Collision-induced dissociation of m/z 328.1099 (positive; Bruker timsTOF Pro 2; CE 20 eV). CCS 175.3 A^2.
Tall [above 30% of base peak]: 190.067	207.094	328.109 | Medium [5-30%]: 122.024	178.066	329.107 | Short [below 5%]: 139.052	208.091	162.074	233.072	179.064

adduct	[M+H]+
neutral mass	327.1019
candidate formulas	C18H18NO3P (+0.6 ppm), C11H22ClN3O4S (+2.0 ppm), C17H14FN3O3 (+2.2 ppm), C9H18F5N3O2S (-4.2 ppm); 59 CHNOPSFCl formulas within 10 ppm
formula	C17H14FN3O3
fragments	207.094 C11H12FN2O+, 190.067 C11H9FNO+, 178.066 C10H9FNO+, 122.024 C6H4NO2+
rdbe	12
smiles	O=C(NCCc1coc(-c2ccc(F)cc2)n1)c1ccc(O)nc1
